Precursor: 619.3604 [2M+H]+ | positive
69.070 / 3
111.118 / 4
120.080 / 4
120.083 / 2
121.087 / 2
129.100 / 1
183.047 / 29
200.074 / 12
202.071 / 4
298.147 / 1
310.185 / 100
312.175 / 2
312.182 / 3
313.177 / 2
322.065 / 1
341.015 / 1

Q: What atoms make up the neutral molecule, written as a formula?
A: C17H27NO2S
Q: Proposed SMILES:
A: CC1CCC(NCc2ccc(CS(C)(=O)=O)cc2)CC1C
Q: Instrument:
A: Bruker timsTOF Pro 2
Q: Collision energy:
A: 40 eV
Q: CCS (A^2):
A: 242.2
